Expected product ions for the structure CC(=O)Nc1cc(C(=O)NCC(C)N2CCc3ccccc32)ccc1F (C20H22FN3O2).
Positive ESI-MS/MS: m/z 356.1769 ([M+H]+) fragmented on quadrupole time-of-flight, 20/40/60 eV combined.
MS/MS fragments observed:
{(90.034 38) (110.041 274) [C6H5FN+] (138.036 160) [C7H5FNO+] (152.051 66) [C8H7FNO+] (160.041 25) (180.046 999) [C9H7FNO2+] (237.104 973) [C12H14FN2O2+] (356.177 172) [C20H23FN3O2+]}
Ion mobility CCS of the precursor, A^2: 190.0
